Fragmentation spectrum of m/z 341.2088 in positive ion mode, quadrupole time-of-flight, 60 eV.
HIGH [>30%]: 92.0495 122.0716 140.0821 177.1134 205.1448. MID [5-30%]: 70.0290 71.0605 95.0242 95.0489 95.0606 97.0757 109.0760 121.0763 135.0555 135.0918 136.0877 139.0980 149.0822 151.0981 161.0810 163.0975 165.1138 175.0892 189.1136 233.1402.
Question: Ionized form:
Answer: [M+H]+
Question: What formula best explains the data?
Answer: C18H24N6O
Question: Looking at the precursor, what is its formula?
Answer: C18H25N6O+
Question: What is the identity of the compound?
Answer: 1-[2-(dimethylamino)pyrimidin-4-yl]-N-(5-methylpyridin-2-yl)piperidine-3-carboxamide
Question: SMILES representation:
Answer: CN(C)c1nccc(N2CCCC(C(=O)Nc3ccc(C)cn3)C2)n1
